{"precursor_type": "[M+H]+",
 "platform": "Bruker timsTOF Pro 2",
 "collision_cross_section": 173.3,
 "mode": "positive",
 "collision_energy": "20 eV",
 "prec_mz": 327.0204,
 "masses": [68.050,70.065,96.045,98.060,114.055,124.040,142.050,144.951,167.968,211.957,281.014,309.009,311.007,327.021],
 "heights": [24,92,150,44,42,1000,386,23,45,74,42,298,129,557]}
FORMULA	C13H11ClN2O4S
PRECURSOR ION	C13H12ClN2O4S+
FRAGMENTS	309.009 C13H10ClN2O3S+, 142.050 C6H8NO3+, 124.040 C6H6NO2+, 96.045 C5H6NO+, 70.065 C4H8N+
SMILES	C(=O)(O)C1CCN(C(=O)c2cc(-c3ccc(Cl)s3)on2)C1
NAME	1-[5-(5-chlorothiophen-2-yl)-1,2-oxazole-3-carbonyl]pyrrolidine-3-carboxylic acid
